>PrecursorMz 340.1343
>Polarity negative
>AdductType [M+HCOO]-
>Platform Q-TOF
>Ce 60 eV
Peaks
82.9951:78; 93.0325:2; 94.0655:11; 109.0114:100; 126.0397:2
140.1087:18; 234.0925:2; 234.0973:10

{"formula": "C14H21N3O2S", "precursor_ion": "C15H22N3O4S-", "fragments": "140.1087 C8H14NO-; 109.0114 C6H5S-; 82.9951 C4H3S-", "smiles": "C(=O)(CC(NC(N)=O)c1cccs1)NCC1CCCC1", "name": "3-(carbamoylamino)-N-(cyclopentylmethyl)-3-(thiophen-2-yl)propanamide"}
